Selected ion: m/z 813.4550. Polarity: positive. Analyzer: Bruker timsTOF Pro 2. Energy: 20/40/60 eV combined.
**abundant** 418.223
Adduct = [2M+Na]+
Formula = C22H29N5O2
